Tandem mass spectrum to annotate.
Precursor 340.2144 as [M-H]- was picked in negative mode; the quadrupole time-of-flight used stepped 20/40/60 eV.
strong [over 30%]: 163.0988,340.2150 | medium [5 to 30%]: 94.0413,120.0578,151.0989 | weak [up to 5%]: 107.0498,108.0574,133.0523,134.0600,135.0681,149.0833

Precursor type [M-H]-; M(neutral) = 340.2144 + 1.0073 = 341.2217 Da.
Taking C19H27N5O from the 19 candidates at 10 ppm (+0.3 ppm error, RDBE 9).
Breaking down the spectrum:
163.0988 C8H11N4-, loss of C11H15NO
151.0989 C7H11N4-, loss of C12H15NO
120.0578 C6H6N3-, loss of C13H20N2O
108.0574 C5H6N3-, loss of C14H20N2O
94.0413 C4H4N3-, loss of C15H22N2O
Substructure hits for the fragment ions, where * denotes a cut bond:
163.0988 *CN1CCC(c2nnc[nH]2)CC1
151.0989 *N1CCC(c2nnc[nH]2)CC1
Record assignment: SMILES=CC(C)N(Cc1ccccc1)C(=O)CN1CCC(c2nnc[nH]2)CC1; formula=C19H27N5O
